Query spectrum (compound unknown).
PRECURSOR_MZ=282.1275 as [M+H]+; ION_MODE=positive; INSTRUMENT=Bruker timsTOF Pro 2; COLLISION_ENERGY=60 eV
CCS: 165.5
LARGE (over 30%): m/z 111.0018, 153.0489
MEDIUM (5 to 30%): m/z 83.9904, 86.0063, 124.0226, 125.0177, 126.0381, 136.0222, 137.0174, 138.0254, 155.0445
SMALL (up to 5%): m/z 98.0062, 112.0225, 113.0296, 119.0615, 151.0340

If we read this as [M+H]+, the neutral should be 282.1275 - 1.0073 = 281.1202 Da.
Note: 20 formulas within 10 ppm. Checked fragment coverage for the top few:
C13H19N3O2S +1.5 ppm, 98%
C12H21ClFNO3 +2.9 ppm, 70%
C11H21FNO4P +3.6 ppm, 70%
C10H17F2N3O4 +5.4 ppm, 90%
Unlike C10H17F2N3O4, C13H19N3O2S can explain m/z 124.0226, namely as C6H6NS+.
C13H19N3O2S (+1.5 ppm, RDBE 6) gives the best fit to the product ions.
Product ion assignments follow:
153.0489 C7H9N2S+, loss of C6H11NO2
138.0254 C6H6N2S+, loss of C7H14NO2
126.0381 C6H8NS+, loss of C7H12N2O2
111.0018 C4H3N2S+, loss of C9H17NO2
86.0063 C3H4NS+, loss of C10H16N2O2
Matched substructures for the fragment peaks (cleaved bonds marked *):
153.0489 *C1CCCN1c1nccs1
138.0254 *CCCN(*)c1nccs1
111.0018 *CN(*)c1nccs1
86.0063 *c1nccs1
Taken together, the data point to C1CC(NC(=O)C2CCCN2c2nccs2)CCO1 (C13H19N3O2S).
